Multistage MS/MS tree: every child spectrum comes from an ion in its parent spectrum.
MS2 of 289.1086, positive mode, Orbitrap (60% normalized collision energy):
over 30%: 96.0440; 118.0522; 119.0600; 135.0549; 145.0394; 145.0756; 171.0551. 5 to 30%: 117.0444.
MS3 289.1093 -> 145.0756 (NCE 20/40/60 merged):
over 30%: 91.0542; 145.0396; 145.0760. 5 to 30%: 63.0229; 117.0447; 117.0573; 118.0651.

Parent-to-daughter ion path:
C17H13N4O+ -(C8H4N2O)-> C9H9N2+
1. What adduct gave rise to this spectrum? [M+H]+
2. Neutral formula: C17H12N4O
3. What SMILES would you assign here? O=C(Nc1cnc2ccccc2c1)c1ccc2nccn2c1
